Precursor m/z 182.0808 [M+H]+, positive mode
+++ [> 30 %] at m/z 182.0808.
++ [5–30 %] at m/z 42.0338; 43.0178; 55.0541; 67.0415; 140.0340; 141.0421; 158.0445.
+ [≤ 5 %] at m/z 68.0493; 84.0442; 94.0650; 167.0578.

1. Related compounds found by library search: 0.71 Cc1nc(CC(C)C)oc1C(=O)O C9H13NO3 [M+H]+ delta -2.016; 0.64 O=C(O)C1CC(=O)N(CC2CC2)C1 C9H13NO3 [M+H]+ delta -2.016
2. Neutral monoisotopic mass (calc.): 181.0739
3. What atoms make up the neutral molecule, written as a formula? C9H11NO3
4. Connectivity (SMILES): Cc1nc(CC2CC2)oc1C(=O)O
5. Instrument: Orbitrap ID-X
6. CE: merged NCE 20/30/45/60
